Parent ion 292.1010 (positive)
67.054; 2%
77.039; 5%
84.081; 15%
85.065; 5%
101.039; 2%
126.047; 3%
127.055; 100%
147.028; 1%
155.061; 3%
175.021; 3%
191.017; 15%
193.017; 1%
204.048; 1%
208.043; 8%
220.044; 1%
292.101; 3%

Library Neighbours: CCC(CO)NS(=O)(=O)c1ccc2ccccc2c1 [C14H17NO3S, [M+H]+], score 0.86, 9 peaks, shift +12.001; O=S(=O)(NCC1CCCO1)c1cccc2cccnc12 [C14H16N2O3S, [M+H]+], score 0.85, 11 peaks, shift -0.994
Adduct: [M+H]+
Formula: C15H17NO3S
Groups: sulfonamide; benzene ring
Smiles: O=S(=O)(NCC1CCCO1)c1ccc2ccccc2c1
Instrument: Bruker timsTOF Pro 2
Collision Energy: stepped 20/40/60 eV
Ccs: 165.1
